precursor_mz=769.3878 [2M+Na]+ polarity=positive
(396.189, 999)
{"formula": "C20H27N3O4", "precursor_ion": "C40H54N6NaO8+", "fragments": "396.189 C20H27N3NaO4+", "instrument": "Bruker timsTOF Pro 2", "collision_energy": "20 eV", "ccs": "265.4"}
